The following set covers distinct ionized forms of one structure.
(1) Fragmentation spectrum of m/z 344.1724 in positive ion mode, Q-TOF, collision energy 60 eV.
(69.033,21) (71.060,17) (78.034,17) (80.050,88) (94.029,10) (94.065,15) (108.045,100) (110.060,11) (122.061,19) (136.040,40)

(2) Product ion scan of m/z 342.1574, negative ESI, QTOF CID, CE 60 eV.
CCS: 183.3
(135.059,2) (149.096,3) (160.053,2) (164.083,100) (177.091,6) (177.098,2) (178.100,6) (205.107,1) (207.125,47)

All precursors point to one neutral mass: 343.1651 from 344.1724 as [M+H]+; 343.1647 from 342.1574 as [M-H]-.
{"formula": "C17H21N5O3", "fragments": "from the [M-H]- precursor, 207.125 C10H15N4O-; 178.100 C9H12N3O-; 164.083 C8H10N3O-", "name": "6-[1-(5-cyclopropyl-1,3-oxazole-4-carbonyl)pyrrolidin-3-yl]-2-(dimethylamino)pyrimidin-4-ol", "smiles": "CN(C)c1nc(O)cc(C2CCN(C(=O)c3ncoc3C3CC3)C2)n1"}
